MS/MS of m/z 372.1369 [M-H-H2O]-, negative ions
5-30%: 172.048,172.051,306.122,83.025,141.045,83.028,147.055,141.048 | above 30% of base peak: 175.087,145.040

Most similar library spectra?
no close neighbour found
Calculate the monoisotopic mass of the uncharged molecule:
391.1566
Formula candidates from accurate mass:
C16H26ClF4NO3 (+2.6 ppm), C19H25N3O4S (-4.7 ppm), C10H27FN7O4PS (-5.0 ppm), C19H25ClF3NO2 (+5.5 ppm), C19H22F5NO2 (-6.0 ppm); 111 CHNOPSFCl formulas within 10 ppm
Neutral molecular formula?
C19H25N3O4S
Q: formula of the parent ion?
C19H22N3O3S-
What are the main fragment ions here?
175.087 C10H11N2O-, 172.051 C9H6N3O-, 147.055 C8H7N2O-, 145.040 C8H5N2O-
Single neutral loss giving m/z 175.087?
C9H11NO2S
Substructure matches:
amide; sulfone; benzene ring; pyrazole
Tentative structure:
c1cc(C)c(S(C)(=O)=O)cc1CNC(=O)c1nn(C)c2c1CC(C)OC2C
Instrument:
Bruker timsTOF Pro 2
Collision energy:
40 eV
CCS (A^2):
190.0
